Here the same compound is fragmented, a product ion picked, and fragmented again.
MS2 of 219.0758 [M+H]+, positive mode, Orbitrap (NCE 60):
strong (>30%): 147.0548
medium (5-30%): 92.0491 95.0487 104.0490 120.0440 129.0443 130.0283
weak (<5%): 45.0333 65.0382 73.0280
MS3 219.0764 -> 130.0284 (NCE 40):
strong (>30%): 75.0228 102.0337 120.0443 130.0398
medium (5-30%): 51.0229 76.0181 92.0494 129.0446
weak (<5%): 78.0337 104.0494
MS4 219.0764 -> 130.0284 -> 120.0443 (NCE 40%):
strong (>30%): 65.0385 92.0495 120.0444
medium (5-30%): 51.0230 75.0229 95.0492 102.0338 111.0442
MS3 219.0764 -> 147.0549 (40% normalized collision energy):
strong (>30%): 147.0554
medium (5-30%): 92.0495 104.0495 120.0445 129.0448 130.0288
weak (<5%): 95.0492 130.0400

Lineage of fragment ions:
C11H11N2O3+ -(C3H7NO2)-> C8H4NO+
C11H11N2O3+ -(C3H4O2)-> C8H7N2O+
State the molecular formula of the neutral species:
C11H10N2O3
What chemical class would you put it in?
Organoheterocyclic compounds / Diazanaphthalenes
Report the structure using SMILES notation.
O=C(O)CCn1cnc2ccccc2c1=O
